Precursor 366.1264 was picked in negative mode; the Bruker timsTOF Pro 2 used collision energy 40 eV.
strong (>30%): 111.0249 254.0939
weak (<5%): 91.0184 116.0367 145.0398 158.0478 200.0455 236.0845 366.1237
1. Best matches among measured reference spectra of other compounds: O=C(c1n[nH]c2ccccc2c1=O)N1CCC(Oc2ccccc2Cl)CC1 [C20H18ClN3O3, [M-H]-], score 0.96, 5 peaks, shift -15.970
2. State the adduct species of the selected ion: [M-H]-
3. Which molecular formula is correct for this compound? C20H18FN3O3
4. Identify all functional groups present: amide, benzene ring, piperidine, aryl fluoride
5. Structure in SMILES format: O=C(c1n[nH]c2ccccc2c1=O)N1CCC(Oc2ccc(F)cc2)CC1
